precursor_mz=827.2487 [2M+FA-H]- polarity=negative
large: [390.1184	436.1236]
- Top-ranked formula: C18H16F3N5O2
- Degree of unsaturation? 12
- MS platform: Bruker timsTOF Pro 2
- Which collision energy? 20 eV
- CCS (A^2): 277.0
